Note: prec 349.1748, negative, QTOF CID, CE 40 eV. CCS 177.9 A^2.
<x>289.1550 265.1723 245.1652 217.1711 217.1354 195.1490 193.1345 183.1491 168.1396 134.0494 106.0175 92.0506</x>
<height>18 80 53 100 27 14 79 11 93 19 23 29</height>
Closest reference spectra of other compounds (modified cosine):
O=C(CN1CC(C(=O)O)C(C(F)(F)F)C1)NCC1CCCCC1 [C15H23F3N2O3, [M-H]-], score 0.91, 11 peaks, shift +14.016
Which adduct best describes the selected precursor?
[M-H]-
Formula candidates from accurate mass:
C16H25F3N2O3 (+1.0 ppm), C14H22N8O3 (+1.7 ppm), C12H24F2N8S (+2.3 ppm), C14H22F4N6 (-6.1 ppm), C18H32ClFOS (-7.3 ppm); 42 CHNOPSFCl formulas within 10 ppm
Elemental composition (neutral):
C16H25F3N2O3
Formula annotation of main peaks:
289.1550 C16H21N2O3-; 265.1723 C15H22FN2O-; 245.1652 C15H21N2O-; 217.1711 C14H21N2-; 195.1490 C11H19N2O-; 193.1345 C11H17N2O-; 168.1396 C10H18NO-; 92.0506 C6H6N-
Proposed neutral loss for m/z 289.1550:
F3H3
Substructures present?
carboxylic acid; amide; tertiary amine; pyrrolidine; trifluoromethyl
Connectivity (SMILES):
C1CCCC(CCNC(=O)CN2CC(C(=O)O)C(C(F)(F)F)C2)C1
